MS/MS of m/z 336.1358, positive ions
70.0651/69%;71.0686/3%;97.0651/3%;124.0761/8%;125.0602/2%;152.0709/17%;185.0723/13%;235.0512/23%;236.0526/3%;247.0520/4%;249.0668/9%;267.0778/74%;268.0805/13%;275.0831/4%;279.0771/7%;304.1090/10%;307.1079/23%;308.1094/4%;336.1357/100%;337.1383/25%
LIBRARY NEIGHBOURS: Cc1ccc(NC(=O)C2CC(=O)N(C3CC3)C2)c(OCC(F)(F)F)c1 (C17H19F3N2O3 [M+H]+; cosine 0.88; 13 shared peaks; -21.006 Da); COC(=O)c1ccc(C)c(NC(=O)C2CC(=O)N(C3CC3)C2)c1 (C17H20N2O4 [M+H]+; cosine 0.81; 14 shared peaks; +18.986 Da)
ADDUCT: [M+H]+
CANDIDATE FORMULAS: C16H18FN3O4 (+1.2 ppm), C12H25F3NO2PS (-3.1 ppm), C14H17F4N3O2 (+8.5 ppm); 58 CHNOPSFCl formulas within 10 ppm
FORMULA: C16H18FN3O4
FRAGMENTS: 307.1079 C15H16FN2O4+, 267.0778 C12H12FN2O4+, 235.0512 C11H8FN2O3+, 152.0709 C8H10NO2+, 70.0651 C4H8N+
SMILES: COC(=O)Nc1cc(NC(=O)C2CC(=O)N(C3CC3)C2)ccc1F
INSTRUMENT: Bruker timsTOF Pro 2
COLLISION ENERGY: 20 eV
CCS: 172.3
